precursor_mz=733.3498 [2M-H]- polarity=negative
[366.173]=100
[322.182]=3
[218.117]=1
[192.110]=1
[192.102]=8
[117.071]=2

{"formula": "C22H25NO4", "smiles": "Cc1ccccc1COC(C)C(=O)N1CC(C(=O)O)C(c2ccccc2)C1", "instrument": "Bruker timsTOF Pro 2", "collision_energy": "40 eV", "ccs": "271.2"}
